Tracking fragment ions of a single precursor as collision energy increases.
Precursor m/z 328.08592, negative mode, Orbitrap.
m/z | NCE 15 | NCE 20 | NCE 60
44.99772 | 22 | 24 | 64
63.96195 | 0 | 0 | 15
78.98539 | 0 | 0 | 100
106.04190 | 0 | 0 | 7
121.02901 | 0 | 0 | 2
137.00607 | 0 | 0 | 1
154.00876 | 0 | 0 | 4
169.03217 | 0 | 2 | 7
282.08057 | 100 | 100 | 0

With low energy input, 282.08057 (C13H16NO4S-) is the prominent product ion; with high energy input, 78.98539 (CH3O2S-) is.
{"adduct": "[M+HCOO]-", "fragments": "282.08057 C13H16NO4S-, 78.98539 CH3O2S-, 63.96195 O2S-", "formula": "C13H17NO4S", "smiles": "Cc1ccc(C(=O)NC2CCOC2)cc1S(C)(=O)=O"}
